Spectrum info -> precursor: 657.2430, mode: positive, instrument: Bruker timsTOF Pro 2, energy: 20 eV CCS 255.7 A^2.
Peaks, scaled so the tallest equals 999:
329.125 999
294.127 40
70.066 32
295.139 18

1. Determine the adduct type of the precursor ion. [2M+H]+
2. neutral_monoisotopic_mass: 328.1172
3. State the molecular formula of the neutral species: C16H16N4O4
4. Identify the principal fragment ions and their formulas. 329.125 C16H17N4O4+; 70.066 C4H8N+
5. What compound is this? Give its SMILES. O=C(Nc1ccc(-c2noc(=O)[nH]2)cc1)C1CC(=O)N(C2CC2)C1
